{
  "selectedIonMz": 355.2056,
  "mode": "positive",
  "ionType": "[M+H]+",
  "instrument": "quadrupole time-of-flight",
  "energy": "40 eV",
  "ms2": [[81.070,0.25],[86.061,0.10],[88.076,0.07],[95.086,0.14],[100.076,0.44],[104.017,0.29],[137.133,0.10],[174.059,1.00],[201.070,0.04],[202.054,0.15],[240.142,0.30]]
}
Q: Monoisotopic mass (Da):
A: 354.1977
Q: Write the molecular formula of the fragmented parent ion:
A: C18H31N2O3S+
Q: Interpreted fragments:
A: 240.142 C13H22NOS+, 202.054 C8H12NO3S+, 174.059 C7H12NO2S+, 104.017 C3H6NOS+, 100.076 C5H10NO+, 95.086 C7H11+, 86.061 C4H8NO+, 81.070 C6H9+
Q: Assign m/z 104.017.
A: C3H6NOS+
Q: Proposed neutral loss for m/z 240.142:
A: C5H9NO2
Q: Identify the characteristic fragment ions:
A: 100.076 = methylene-morpholinium
Q: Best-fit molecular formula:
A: C18H30N2O3S
Q: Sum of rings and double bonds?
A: 5
Q: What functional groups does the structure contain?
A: amide, thioether, morpholine
Q: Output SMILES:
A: O=C(CSCC(=O)N1CCOCC1)NC1CCC2CCCCC2C1
Q: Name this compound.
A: N-(decahydronaphthalen-2-yl)-2-{[2-(morpholin-4-yl)-2-oxoethyl]sulfanyl}acetamide
